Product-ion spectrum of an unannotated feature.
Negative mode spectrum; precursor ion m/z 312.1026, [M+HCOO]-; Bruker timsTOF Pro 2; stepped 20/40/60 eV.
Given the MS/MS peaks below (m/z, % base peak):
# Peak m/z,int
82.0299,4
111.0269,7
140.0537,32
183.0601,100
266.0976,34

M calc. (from [M+HCOO]-): 312.1026 - 44.9982 = 267.1044 Da
Mass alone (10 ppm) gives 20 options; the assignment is C12H17N3O2S, error +0.9 ppm, RDBE 6.
Annotated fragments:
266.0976 C12H16N3O2S-, loss of formic acid from the adduct (CH2O2)
183.0601 C8H11N2OS-, loss of C5H7NO3
140.0537 C7H10NS-, loss of C6H8N2O4
111.0269 C6H7S-, loss of C7H11N3O4
82.0299 C4H4NO-, loss of C9H14N2O3S
Candidate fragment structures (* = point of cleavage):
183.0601 *NC(=O)NCc1ccc(CC)s1
140.0537 *NCc1ccc(CC)s1
111.0269 *c1ccc(CC)s1
82.0299 *C1CNC(=O)C1
Correct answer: CCc1ccc(CNC(=O)NC2CNC(=O)C2)s1 with formula C12H17N3O2S
